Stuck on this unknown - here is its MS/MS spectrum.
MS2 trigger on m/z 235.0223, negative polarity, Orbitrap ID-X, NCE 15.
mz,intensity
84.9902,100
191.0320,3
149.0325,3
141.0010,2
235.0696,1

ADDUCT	[M-H]-
FORMULA	C9H7F3O4
SMILES	FC(F)(F)Oc1cccc(OC)c1C(=O)O
NAME	2-methoxy-6-(trifluoromethoxy)benzoic acid
